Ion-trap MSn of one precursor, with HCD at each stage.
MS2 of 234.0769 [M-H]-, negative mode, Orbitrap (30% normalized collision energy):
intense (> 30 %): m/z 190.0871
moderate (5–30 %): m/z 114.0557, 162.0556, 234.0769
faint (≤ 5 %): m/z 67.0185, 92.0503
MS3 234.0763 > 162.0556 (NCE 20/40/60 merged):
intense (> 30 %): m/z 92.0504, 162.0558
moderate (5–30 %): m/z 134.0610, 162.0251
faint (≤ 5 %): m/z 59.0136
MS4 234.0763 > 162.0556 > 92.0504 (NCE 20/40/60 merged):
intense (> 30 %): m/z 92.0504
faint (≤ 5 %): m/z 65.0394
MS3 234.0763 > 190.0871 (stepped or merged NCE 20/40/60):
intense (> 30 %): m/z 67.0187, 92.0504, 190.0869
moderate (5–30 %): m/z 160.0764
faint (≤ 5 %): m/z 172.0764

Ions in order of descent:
C12H12NO4- -(C3H4O2)-> C9H8NO2- -(C3H2O2)-> C6H6N-
C12H12NO4- -(CO2)-> C11H12NO2-
Formula: C12H13NO4
Smiles: O=C(O)c1cccc(NC(=O)C2CCCO2)c1
